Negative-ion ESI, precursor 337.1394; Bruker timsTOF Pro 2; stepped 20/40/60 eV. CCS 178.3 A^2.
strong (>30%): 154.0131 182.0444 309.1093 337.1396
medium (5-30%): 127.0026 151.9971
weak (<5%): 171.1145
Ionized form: [M-H]-. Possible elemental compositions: C17H23FN2O2S (+0.7 ppm), C12H18F4N6O (-3.4 ppm), C10H23F4N4O2P (-8.3 ppm); 53 CHNOPSFCl formulas within 10 ppm. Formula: C17H23FN2O2S. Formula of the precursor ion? C17H22FN2O2S-. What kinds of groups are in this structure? amide, alcohol, tertiary amine, thioether, benzene ring, aryl fluoride. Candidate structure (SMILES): CN(CC(=O)NC1CCSc2c(F)cccc21)C1CCCC1O. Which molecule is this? N-(8-fluoro-3,4-dihydro-2H-1-benzothiopyran-4-yl)-2-[(2-hydroxycyclopentyl)(methyl)amino]acetamide.
